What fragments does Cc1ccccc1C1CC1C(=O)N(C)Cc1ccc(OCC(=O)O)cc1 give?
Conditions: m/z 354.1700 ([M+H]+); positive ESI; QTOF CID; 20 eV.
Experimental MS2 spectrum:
107.0497 4
159.0808 23
165.0552 100
202.1232 7
354.1703 7
CCS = 188.5
